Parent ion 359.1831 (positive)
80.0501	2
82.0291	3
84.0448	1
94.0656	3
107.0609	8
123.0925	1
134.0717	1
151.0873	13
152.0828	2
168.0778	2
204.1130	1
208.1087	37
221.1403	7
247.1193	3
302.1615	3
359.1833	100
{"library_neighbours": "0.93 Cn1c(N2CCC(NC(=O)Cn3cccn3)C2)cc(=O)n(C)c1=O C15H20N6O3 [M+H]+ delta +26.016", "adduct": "[M+H]+", "formula": "C17H22N6O3", "fragments": "221.1403 C11H17N4O+, 208.1087 C10H14N3O2+, 151.0873 C8H11N2O+, 107.0609 C6H7N2+, 82.0291 C4H4NO+", "groups": "amide; pyrrolidine; pyrazole; pyrimidine", "smiles": "N1(c2cc(=O)n(C)c(=O)n2C)CCC(NC(=O)C2(n3cccn3)CC2)C1", "instrument": "Bruker timsTOF Pro 2", "collision_energy": "stepped 20/40/60 eV", "ccs": "174.8"}
